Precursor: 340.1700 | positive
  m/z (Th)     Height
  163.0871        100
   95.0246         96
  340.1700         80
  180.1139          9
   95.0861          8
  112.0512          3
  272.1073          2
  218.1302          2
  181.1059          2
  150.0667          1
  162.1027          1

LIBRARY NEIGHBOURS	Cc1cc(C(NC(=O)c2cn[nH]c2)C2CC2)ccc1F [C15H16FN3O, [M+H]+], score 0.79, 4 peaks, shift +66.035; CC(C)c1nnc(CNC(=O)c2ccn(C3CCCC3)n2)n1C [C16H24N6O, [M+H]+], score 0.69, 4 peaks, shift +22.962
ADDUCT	[M+H]+
FORMULA	C16H25N3O3S
SMILES	CC1(C)CC(NC(=O)c2ccn(C3CCCC3)n2)CCS1(=O)=O
INSTRUMENT	Bruker timsTOF Pro 2
COLLISION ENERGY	20/40/60 eV combined
CCS	184.3
